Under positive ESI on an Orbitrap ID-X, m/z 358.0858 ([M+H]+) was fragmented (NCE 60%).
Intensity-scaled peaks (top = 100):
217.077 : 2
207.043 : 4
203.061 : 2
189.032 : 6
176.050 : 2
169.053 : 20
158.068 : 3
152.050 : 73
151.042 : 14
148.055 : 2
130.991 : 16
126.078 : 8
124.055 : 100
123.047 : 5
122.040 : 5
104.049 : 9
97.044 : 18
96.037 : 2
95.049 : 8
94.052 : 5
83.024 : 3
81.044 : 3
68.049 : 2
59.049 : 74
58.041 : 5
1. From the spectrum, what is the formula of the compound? C14H16FN3O5S
2. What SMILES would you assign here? Fc1ccc(C)c(C(=O)O)c1NS(=O)(=O)c1cnn(CCOC)c1
3. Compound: 3-fluoro-2-[1-(2-methoxyethyl)-1H-pyrazole-4-sulfonamido]-6-methylbenzoic acid
